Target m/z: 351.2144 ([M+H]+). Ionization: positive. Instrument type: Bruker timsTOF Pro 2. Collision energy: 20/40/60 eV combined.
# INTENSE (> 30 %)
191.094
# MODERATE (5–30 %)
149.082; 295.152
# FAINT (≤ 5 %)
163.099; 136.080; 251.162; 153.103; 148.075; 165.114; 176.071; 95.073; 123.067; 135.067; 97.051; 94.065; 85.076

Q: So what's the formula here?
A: C16H26N6O3
Q: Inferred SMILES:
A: C(C)(C)(C)OC(=O)NCCNC(=O)C1=C(C)N(C)c2ncnn2C1C
